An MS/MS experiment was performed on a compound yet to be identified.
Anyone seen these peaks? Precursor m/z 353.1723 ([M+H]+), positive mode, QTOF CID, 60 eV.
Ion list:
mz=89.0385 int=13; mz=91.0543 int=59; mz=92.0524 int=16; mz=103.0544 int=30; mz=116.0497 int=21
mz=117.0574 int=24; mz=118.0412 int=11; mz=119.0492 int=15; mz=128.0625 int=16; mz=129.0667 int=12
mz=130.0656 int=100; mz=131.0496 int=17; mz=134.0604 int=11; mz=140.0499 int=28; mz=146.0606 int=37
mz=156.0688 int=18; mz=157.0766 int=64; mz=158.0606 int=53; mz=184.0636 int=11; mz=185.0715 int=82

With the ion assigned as [M+H]+, the free molecule has mass 353.1723 - 1.0073 = 352.1650.
Formula: C18H20N6O2, +0.7 ppm, RDBE 12 (one of 59 candidates at 10 ppm).
Fragment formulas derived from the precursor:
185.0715 C11H9N2O+, loss of C7H12N4O
158.0606 C10H8NO+, loss of C8H13N5O
157.0766 C10H9N2+, loss of C8H12N4O2
130.0656 C9H8N+, loss of C9H13N5O2
91.0543 C7H7+, loss of C11H14N6O2; benzyl/tropylium
Each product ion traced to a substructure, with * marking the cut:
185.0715 *C(=O)c1ccccc1Cn1cccn1
157.0766 *c1ccccc1Cn1cccn1
91.0543 *Cc1ccccc1*
The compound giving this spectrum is 4-[(3S,4S)-4-methoxy-1-{2-[(1H-pyrazol-1-yl)methyl]benzoyl}pyrrolidin-3-yl]-1H-1,2,3-triazole, C18H20N6O2, SMILES COC1CN(C(=O)c2ccccc2Cn2cccn2)CC1c1c[nH]nn1.
